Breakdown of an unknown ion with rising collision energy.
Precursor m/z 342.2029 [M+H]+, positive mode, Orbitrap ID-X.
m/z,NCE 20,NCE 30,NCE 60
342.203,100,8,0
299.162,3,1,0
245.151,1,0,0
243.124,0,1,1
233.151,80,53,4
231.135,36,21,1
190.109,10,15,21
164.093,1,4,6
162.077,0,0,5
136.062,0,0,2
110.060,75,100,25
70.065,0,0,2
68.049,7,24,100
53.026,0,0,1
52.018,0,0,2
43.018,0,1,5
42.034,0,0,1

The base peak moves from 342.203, C17H24N7O+, at the lowest energy to 68.049, C4H6N+, at the highest.
FORMULA: C17H23N7O
SMILES: CCn1cnc2c(N3CCN(Cc4c(C)noc4C)CC3)ncnc21
NAME: 6-{4-[(3,5-dimethyl-1,2-oxazol-4-yl)methyl]piperazin-1-yl}-9-ethyl-9H-purine
